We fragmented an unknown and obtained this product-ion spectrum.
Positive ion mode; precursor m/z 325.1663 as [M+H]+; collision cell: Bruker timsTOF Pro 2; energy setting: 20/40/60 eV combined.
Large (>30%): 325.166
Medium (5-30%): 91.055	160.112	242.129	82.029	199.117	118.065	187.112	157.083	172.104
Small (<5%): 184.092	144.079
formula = C18H20N4O2
smiles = CCCc1c(NC(=O)c2cc(C)no2)cnn1-c1cccc(C)c1
